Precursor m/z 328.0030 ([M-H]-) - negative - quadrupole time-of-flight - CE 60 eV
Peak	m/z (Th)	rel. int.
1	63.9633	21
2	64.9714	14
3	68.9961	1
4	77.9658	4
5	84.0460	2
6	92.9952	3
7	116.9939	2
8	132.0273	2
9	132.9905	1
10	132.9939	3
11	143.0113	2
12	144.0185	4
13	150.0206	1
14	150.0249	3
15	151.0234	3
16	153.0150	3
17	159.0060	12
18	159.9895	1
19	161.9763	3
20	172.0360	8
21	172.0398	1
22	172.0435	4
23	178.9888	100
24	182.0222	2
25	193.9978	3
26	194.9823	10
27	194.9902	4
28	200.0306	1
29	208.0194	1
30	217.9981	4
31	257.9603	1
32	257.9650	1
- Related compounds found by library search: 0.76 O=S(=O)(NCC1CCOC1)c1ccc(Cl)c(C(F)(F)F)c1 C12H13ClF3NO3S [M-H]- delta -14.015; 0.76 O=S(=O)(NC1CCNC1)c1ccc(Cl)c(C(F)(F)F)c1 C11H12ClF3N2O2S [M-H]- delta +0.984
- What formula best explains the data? C11H11ClF3NO3S
- MS2 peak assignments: 178.9888 C7H3ClF3-, 64.9714 HO2S-, 63.9633 O2S-
- SMILES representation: O=S(=O)(NC1CCOC1)c1ccc(Cl)c(C(F)(F)F)c1
